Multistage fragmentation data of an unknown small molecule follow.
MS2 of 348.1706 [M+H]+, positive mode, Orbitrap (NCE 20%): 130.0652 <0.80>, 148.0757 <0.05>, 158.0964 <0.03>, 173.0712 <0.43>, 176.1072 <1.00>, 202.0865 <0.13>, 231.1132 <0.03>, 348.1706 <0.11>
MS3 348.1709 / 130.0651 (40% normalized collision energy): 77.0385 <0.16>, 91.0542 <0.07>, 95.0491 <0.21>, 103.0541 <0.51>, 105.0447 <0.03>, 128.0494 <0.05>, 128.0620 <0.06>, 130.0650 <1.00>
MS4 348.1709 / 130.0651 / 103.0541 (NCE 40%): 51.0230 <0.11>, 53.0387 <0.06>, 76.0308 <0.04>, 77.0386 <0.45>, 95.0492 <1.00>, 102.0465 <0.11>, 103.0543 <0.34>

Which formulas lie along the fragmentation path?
C21H22N3O2+, minus C12H14N2O2 gives C9H8N+, minus CHN gives C8H7+
{"formula": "C21H21N3O2", "smiles": "c1ccc(CNC(=O)N2CCC3(C2)OCc2ccccc23)c2[nH]ccc12", "name": "N-[(1H-indol-7-yl)methyl]-3H-spiro[2-benzofuran-1,3'-pyrrolidine]-1'-carboxamide"}
